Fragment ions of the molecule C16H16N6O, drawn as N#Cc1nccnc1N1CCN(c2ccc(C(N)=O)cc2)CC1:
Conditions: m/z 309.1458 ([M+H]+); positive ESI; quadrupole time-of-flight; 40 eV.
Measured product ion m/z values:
large [over 30%]:
118.041 [C6H4N3+]; 118.065 [C8H8N+]; 120.081 [C8H10N+]; 146.061 [C9H8NO+]; 147.067 [C7H7N4+]; 173.082 [C9H9N4+]; 292.119 [C16H14N5O+]
medium [5 to 30%]:
131.073 [C9H9N+]
